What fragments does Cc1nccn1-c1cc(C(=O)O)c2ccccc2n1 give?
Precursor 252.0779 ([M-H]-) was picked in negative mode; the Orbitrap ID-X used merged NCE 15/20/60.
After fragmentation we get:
81.0453 999
144.0451 204
208.0875 884
252.0774 81
